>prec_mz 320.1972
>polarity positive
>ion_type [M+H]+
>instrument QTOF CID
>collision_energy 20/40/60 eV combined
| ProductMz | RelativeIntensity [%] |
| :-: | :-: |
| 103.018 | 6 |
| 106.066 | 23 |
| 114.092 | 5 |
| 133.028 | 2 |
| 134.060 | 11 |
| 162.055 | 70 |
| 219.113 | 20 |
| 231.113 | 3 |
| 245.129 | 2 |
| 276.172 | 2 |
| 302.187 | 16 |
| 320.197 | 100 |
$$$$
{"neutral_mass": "319.1896", "precursor_ion": "C17H26N3O3+", "fragments": "302.187 C17H24N3O2+, 219.113 C12H15N2O2+, 162.055 C9H8NO2+, 134.060 C8H8NO+, 106.066 C7H8N+", "neutral_losses": "H2O (water) to 302.187", "formula": "C17H25N3O3", "rdbe": "7", "groups": "amide; alcohol; tertiary amine; benzene ring", "smiles": "CNC(=O)c1cccc(C(=O)N2CCCN(C(C)CO)CC2)c1"}
